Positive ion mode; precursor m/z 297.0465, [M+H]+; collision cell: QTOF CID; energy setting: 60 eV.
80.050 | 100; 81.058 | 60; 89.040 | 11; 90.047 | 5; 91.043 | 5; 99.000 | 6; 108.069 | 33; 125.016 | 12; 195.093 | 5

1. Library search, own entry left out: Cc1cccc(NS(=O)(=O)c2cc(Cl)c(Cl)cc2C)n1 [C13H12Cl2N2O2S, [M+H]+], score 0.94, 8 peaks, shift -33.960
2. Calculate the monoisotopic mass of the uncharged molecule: 296.0386
3. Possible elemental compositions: C13H13ClN2O2S (+2.0 ppm), C7H14F2O8S (+5.0 ppm), C9H17N2O3PS2 (-8.8 ppm); 72 CHNOPSFCl formulas within 10 ppm
4. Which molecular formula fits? C13H13ClN2O2S
5. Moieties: sulfonamide, benzene ring, pyridine, aryl chloride
6. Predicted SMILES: Cc1cccc(NS(=O)(=O)c2ccc(Cl)c(C)c2)n1
7. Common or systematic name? 4-chloro-3-methyl-N-(6-methylpyridin-2-yl)benzene-1-sulfonamide
